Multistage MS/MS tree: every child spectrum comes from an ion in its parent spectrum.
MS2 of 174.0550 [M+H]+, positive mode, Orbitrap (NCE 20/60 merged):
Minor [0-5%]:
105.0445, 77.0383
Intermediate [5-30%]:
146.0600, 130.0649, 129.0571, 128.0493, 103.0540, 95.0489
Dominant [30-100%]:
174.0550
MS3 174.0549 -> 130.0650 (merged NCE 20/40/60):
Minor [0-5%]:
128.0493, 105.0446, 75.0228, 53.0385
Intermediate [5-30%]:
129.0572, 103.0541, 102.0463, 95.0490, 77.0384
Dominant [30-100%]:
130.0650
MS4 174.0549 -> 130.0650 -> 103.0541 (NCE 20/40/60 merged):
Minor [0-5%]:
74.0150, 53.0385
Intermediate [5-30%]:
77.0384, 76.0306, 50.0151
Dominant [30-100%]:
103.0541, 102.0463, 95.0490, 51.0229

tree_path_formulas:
C10H8NO2+ -(CO2)-> C9H8N+ -(CHN)-> C8H7+
FORMULA: C10H7NO2
NAME: Isoquinoline-5-carboxylic acid
SMILES: c1cc2c(C(=O)O)cccc2cn1
